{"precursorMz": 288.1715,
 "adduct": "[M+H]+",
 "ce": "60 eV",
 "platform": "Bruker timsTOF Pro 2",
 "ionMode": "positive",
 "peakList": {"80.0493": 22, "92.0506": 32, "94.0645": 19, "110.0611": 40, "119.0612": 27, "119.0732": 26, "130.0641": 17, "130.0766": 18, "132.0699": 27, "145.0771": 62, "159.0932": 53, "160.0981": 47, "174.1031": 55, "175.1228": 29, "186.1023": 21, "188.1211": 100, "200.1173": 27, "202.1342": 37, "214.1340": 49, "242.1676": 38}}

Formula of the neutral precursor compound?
C16H21N3O2
Annotated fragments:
242.1676 C15H20N3+, 214.1340 C13H16N3+, 202.1342 C12H16N3+, 188.1211 C11H14N3+, 174.1031 C10H12N3+, 159.0932 C10H11N2+, 145.0771 C9H9N2+, 110.0611 C6H8NO+
Compound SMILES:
O=C(O)C1CCCN(c2cc(C3CC3)nc(C3CC3)n2)C1
